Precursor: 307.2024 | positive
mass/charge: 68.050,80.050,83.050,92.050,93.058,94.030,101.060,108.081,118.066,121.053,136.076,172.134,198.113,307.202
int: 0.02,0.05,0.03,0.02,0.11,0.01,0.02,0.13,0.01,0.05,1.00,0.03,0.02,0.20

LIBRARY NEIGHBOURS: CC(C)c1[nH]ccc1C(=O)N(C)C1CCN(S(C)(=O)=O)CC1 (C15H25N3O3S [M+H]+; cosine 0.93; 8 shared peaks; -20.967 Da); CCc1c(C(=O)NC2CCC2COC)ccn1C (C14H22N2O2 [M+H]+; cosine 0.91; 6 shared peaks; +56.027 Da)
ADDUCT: [M+H]+
FORMULA: C17H26N2O3
RDBE: 6
SMILES: CCC1CN(C(=O)c2cc[nH]c2C(C)C)CC2(CCOC2)O1
INSTRUMENT: Bruker timsTOF Pro 2
COLLISION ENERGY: 20/40/60 eV combined
CCS: 174.6
